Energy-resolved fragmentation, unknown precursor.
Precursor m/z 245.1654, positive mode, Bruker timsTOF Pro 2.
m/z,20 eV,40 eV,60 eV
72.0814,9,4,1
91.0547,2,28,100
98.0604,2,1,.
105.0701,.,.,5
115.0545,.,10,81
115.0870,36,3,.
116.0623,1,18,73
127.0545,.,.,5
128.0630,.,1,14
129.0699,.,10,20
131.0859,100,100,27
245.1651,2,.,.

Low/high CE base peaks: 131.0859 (C10H11+) / 91.0547 (C7H7+).
What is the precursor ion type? [M+H]+. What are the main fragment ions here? 131.0859 C10H11+, 129.0699 C10H9+, 128.0630 C10H8+, 116.0623 C9H8+, 115.0870 C5H11N2O+, 115.0545 C9H7+, 91.0547 C7H7+. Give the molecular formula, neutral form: C15H20N2O. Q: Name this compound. 3-methyl-1-(4-methyl-2,3-dihydro-1H-inden-1-yl)-3-(prop-2-en-1-yl)urea. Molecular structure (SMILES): C=CCN(C)C(=O)NC1CCc2c(C)cccc21.
